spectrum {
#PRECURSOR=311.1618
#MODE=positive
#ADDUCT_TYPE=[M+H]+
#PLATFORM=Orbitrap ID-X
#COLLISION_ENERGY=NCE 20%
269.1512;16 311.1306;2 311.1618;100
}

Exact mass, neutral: 310.1542
Possible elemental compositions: C16H18N6O (+1.0 ppm), C14H23N4O2P (-4.3 ppm), C14H28FO2PS (+4.4 ppm), C15H23ClN4O (-4.9 ppm); 17 CHNOPSFCl formulas within 5 ppm
So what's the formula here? C16H18N6O
Assign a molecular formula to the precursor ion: C16H19N6O+
Which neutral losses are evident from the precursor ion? C2H2O (ketene) to 269.1512
Which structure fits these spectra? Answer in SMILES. CC(=O)N1CCN(c2nn3c(C)nnc3c3ccccc23)CC1
